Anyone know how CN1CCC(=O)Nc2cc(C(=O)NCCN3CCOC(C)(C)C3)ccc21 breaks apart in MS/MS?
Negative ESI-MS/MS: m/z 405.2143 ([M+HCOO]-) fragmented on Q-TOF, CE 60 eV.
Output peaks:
331.1765	436	C17H23N4O3-
316.1545	174
301.1656	204	C16H21N4O2-
216.0771	90	C11H10N3O2-
202.0614	535	C10H8N3O2-
175.0872	999	C10H11N2O-
160.0645	91	C9H8N2O-
147.0566	108	C8H7N2O-
